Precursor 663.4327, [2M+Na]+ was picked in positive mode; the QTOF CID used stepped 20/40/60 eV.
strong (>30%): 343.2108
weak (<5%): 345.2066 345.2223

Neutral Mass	320.2212
Formula	C17H28N4O2
Rdbe	6
